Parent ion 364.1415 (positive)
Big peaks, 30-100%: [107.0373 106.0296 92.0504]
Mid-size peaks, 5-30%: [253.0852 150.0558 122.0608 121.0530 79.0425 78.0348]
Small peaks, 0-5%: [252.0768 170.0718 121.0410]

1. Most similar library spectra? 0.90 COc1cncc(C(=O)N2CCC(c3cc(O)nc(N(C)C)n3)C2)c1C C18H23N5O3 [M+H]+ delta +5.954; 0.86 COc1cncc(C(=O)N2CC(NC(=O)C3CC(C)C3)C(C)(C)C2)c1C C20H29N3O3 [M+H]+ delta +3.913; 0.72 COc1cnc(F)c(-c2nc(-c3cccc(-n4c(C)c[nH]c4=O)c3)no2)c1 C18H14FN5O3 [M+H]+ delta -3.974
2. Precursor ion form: [M+H]+
3. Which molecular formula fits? C19H17N5O3
4. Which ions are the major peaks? 122.0608 C7H8NO+, 106.0296 C6H4NO+, 92.0504 C6H6N+
5. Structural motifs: methoxy, benzene ring, pyridine, imidazole
6. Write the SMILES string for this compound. COc1cncc(-c2nc(-c3cccc(-n4c(C)c[nH]c4=O)c3)no2)c1C
7. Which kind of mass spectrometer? Bruker timsTOF Pro 2
8. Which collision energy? 60 eV
9. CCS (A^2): 198.5
